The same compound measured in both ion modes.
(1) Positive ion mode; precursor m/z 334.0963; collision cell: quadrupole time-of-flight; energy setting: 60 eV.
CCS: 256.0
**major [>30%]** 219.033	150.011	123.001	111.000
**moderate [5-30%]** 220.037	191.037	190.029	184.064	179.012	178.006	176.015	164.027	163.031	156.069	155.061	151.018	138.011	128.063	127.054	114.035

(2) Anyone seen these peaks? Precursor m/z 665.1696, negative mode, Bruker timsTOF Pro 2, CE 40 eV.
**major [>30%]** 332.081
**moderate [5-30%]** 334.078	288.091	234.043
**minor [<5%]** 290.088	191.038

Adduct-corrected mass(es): 333.0890 from 334.0963 as [M+H]+; 333.0884 from 665.1696 as [2M-H]-.
FORMULA	C16H16ClN3O3
FRAGMENTS	from the [M+H]+ precursor, 219.033 C11H8ClN2O+; 191.037 C10H8ClN2+; 156.069 C10H8N2+; 155.061 C10H7N2+; 111.000 C6H4Cl+
SMILES	Cc1nn(-c2ccc(Cl)cc2)cc1C(=O)N1CCC(C(=O)O)C1
